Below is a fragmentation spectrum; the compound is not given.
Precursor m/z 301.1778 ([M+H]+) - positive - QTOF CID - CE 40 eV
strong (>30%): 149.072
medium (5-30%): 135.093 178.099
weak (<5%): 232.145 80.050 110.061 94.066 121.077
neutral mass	300.1699
precursor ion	C15H21N6O+
formula	C15H20N6O
smiles	Cn1nc(C(=O)N2CCCC(n3ccnn3)C2)cc1C1CC1
